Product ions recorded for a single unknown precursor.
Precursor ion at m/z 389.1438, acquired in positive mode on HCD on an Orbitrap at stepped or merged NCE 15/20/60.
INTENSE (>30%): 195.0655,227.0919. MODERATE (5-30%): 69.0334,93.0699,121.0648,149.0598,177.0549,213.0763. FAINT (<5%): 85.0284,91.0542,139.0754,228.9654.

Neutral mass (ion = [M+H]+): 389.1438 - 1.0073 = 388.1365 Da.
Within 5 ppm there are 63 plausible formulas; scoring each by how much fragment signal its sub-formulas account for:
C11H17FN10O5 -0.6 ppm, 99%
C17H24O10 -1.1 ppm, 99%
C14H16N10O4 +2.4 ppm, 99%
Equal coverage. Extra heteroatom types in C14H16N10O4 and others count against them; C17H24O10 stands (-1.1 ppm, RDBE 6).
The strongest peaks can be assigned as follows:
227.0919 C11H15O5+, loss of an anhydrohexose (C6H10O5)
213.0763 C10H13O5+, loss of C7H12O5
195.0655 C10H11O4+, loss of C7H14O6
177.0549 C10H9O3+, loss of C7H16O7
149.0598 C9H9O2+, loss of C8H16O8
121.0648 C8H9O+, loss of C9H16O9
93.0699 C7H9+, loss of C10H16O10
85.0284 C4H5O2+, loss of C13H20O8
69.0334 C4H5O+, loss of C13H20O9
The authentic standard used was Verbenalin, C17H24O10, SMILES COC(=O)C1=COC(OC2OC(CO)C(O)C(O)C2O)C2C(C)CC(=O)C12.
Stereoisomers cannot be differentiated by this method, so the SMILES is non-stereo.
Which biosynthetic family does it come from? Terpenoids / Monoterpenoids / Iridoids monoterpenoids
